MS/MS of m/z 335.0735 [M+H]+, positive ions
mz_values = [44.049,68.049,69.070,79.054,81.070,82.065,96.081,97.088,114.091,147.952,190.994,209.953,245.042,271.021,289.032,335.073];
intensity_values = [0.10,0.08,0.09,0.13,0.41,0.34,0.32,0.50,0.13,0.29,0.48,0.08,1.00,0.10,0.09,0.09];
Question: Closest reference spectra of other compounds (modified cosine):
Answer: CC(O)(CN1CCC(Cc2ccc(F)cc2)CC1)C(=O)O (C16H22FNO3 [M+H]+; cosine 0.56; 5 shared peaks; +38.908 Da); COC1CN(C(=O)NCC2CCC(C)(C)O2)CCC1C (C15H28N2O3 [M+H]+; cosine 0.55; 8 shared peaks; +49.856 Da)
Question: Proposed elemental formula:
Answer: C12H18N2O5S2
Question: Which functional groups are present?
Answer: carboxylic acid; sulfonamide; piperidine
Question: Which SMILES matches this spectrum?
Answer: C1CCN(S(=O)(=O)c2csnc2C(=O)O)CC1COCC
Question: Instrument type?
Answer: Orbitrap ID-X
Question: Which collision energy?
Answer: merged NCE 20/30/60
